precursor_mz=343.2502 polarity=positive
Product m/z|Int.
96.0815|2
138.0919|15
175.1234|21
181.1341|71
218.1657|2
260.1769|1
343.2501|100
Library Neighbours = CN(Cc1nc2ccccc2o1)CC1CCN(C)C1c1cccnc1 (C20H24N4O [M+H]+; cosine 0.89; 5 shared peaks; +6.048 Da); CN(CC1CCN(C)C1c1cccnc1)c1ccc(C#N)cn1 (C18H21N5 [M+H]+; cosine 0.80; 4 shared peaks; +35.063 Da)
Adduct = [M+H]+
Formula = C20H30N4O
Fragments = 181.1341 C10H17N2O+; 175.1234 C11H15N2+; 138.0919 C8H12NO+
Smiles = c1cncc(C2C(CN(C)Cc3ncc(C(C)(C)C)o3)CCN2C)c1
Instrument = Bruker timsTOF Pro 2
Collision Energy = 20 eV
Ccs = 190.1
